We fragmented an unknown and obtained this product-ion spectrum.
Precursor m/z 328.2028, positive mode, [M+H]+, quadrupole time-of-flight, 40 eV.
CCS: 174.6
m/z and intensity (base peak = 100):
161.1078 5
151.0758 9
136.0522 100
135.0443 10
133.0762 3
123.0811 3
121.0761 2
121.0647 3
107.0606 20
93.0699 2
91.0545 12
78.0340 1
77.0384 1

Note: [M+H]+ assumed; M = 328.2028 - 1.0073 = 327.1955 Da.
28 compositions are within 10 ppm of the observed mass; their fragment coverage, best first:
C16H26FN3O3 -0.9 ppm, 100%
C19H25N3O2 +2.6 ppm, 100%
C16H29N3O2S -7.7 ppm, 100%
C17H30NO3P -2.5 ppm, 82%
Equal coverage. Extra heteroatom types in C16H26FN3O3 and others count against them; C19H25N3O2 stands (+2.6 ppm, RDBE 9).
Fragment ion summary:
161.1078 C10H13N2+, loss of C9H13NO2
151.0758 C9H11O2+, loss of C10H15N3
135.0443 C8H7O2+, loss of C11H19N3
107.0606 C6H7N2+, loss of C13H19NO2
91.0545 C7H7+, loss of C12H19N3O2; benzyl/tropylium
Identified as N-[(2,3-dimethoxyphenyl)methyl]-1-(pyridin-2-yl)piperidin-4-amine (C19H25N3O2); SMILES: c1cccc(N2CCC(NCc3cccc(OC)c3OC)CC2)n1
